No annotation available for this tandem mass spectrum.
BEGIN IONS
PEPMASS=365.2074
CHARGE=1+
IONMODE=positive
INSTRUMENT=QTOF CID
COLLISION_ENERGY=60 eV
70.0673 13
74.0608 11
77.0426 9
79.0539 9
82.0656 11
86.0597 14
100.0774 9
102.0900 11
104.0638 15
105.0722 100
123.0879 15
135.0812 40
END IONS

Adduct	[M+H]+
Formula	C19H28N2O5
Groups	carboxylic acid; amide; tertiary amine; benzene ring; morpholine
Name	2-[({4-[3-(2,4-dimethylphenoxy)propanoyl]morpholin-2-yl}methyl)(methyl)amino]acetic acid
Smiles	Cc1ccc(OCCC(=O)N2CCOC(CN(C)CC(=O)O)C2)c(C)c1
